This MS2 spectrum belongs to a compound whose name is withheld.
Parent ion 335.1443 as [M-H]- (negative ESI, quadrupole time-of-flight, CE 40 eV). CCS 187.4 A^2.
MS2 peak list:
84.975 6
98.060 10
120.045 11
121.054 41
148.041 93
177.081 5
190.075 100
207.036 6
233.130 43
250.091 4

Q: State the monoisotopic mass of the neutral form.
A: 336.1508
Q: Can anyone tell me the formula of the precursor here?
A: C17H23N2O3S-
Q: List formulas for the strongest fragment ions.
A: 233.130 C13H17N2O2-; 148.041 C8H6NO2-; 121.054 C7H7NO-
Q: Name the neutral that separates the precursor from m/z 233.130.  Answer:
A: C4H6OS
Q: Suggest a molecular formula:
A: C17H24N2O3S
Q: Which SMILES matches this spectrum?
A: CCC(=O)N1CSCC1C(=O)Nc1ccc(OC(C)C)cc1C
